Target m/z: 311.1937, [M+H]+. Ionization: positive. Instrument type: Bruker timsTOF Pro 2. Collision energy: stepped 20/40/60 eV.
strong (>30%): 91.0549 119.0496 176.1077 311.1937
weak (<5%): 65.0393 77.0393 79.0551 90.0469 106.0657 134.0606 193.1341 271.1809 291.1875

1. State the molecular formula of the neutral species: C17H24F2N2O
2. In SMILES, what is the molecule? CCCNC(=O)c1cccc(CNC2CC(CF)(CF)C2)c1
3. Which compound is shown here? 3-({[3,3-bis(fluoromethyl)cyclobutyl]amino}methyl)-N-propylbenzamide
